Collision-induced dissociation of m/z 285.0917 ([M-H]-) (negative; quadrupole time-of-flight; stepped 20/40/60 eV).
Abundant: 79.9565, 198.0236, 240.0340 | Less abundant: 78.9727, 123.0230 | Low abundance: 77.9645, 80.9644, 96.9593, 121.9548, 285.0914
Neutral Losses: C2H7N (dimethylamine or ethylamine) to 240.0340
Formula: C12H18N2O4S
Rdbe: 5
Groups: carboxylic acid; sulfonamide; benzene ring
Smiles: Cc1ccc(C(CC(=O)O)NS(=O)(=O)N(C)C)cc1
